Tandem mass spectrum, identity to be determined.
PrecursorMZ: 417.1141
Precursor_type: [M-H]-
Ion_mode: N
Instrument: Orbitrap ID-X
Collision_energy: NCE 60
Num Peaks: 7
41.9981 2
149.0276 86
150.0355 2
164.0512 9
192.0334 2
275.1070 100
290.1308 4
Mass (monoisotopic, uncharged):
418.1208
Which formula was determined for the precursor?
C20H19ClFN4O3-
Interpreted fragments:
290.1308 C15H17FN3O2-; 164.0512 C9H7FNO-
Which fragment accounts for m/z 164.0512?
C9H7FNO-
Assign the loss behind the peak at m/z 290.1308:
C5H2ClNO
From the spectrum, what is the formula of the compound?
C20H20ClFN4O3
rdbe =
12
Functional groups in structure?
amide, methoxy, benzene ring, indole, piperidine, aryl fluoride, aryl chloride
Which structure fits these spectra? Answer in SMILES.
COc1ccc(F)c2[nH]c(C(=O)NC3CCN(C(=O)c4cc(Cl)c[nH]4)CC3)cc12
